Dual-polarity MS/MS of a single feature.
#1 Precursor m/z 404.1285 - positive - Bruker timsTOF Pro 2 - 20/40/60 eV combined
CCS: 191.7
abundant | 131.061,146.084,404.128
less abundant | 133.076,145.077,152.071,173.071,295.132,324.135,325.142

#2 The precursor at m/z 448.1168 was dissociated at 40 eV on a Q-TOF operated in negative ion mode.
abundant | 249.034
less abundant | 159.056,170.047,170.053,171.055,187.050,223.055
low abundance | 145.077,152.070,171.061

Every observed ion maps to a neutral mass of 403.1212 from 404.1285 as [M+H]+; 403.1186 from 448.1168 as [M+HCOO]-.
1. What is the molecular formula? C19H21N3O5S
2. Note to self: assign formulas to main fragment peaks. from the [M+HCOO]- precursor, 249.034 C11H9N2O3S-, 171.055 C10H7N2O-, 159.056 C9H7N2O-, 152.070 C8H10NO2-, 145.077 C9H9N2-
3. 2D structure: CS(=O)(=O)Cc1nc2ccccc2n1CC(=O)N1CCOCC1c1ccco1
